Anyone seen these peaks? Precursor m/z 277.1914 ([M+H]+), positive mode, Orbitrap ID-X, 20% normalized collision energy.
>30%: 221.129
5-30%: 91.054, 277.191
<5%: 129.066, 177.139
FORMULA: C16H24N2O2
FRAGMENTS: 221.129 C12H17N2O2+; 177.139 C11H17N2+; 91.054 C7H7+
NEUTRAL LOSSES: C4H8 (butene) to 221.129, C5H8O2 (a Boc group, as isobutene + CO2) to 177.139
DIAGNOSTIC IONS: 91.054 = benzyl/tropylium
SMILES: CC(C)(C)OC(=O)NC1CCN(Cc2ccccc2)C1
